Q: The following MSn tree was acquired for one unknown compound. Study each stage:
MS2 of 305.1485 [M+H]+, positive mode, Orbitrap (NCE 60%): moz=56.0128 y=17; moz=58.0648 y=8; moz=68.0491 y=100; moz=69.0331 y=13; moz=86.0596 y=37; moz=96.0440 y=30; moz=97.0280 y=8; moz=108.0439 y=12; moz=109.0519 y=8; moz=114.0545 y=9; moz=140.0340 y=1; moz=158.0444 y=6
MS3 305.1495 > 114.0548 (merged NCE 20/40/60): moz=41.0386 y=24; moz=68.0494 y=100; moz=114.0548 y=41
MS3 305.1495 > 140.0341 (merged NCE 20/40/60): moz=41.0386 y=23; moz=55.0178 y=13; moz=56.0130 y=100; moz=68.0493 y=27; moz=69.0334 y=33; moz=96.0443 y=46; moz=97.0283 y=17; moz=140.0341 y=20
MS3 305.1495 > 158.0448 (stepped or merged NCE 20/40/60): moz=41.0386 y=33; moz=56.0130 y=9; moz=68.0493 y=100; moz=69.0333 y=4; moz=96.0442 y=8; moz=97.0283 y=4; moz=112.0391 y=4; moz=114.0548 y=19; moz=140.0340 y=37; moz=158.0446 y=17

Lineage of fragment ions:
C16H21N2O4+ -(C11H13NO2)-> C5H8NO2+
C16H21N2O4+ -(C10H15NO)-> C6H6NO3+
FORMULA	C16H20N2O4
SMILES	CCCCOc1ccc(NC(=O)N2CC3CC2C(=O)O3)cc1
